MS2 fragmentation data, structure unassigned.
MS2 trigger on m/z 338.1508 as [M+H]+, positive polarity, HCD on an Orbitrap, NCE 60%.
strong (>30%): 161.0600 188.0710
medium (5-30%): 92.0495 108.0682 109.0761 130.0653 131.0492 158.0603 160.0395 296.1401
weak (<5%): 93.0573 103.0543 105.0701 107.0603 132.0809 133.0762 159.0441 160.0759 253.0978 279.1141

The [M+H]+ assignment implies a neutral mass of 338.1508 - 1.0073 = 337.1435 Da.
The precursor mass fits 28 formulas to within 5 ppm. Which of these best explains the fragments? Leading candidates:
C16H20FN3O4 -0.8 ppm, 99%
C17H24NO4P -2.3 ppm, 85%
C19H19N3O3 +2.6 ppm, 99%
C18H24ClNO3 -2.8 ppm, 85%
Rather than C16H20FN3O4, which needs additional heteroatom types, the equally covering C19H19N3O3 is selected (+2.6 ppm, RDBE 12).
The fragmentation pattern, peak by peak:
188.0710 C11H10NO2+, loss of C8H10N2O
161.0600 C10H9O2+, loss of C9H11N3O
158.0603 C10H8NO+, loss of C9H12N2O2
131.0492 C9H7O+, loss of C10H13N3O2
130.0653 C9H8N+, loss of C10H12N2O3
Candidate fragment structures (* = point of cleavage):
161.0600 *c1cc2c(cc1CC(*)C)OCO2
Top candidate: Talampanel, C19H19N3O3, SMILES CC(=O)N1N=C(c2ccc(N)cc2)c2cc3c(cc2CC1C)OCO3
Class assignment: Benzodiazepines
